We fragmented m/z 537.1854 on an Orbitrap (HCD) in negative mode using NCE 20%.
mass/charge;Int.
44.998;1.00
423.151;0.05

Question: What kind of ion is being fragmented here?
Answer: [M+HCOO]-
Question: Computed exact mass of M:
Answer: 492.1865
Question: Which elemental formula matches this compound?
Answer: C23H32N4O4S2
Question: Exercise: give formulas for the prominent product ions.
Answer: 423.151 C19H27N4O3S2-
Question: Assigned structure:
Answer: Cc1sc(-c2noc(C3CC3)n2)cc1S(=O)(=O)N1CCC(C(=O)NC2CCC(C)CC2)CC1
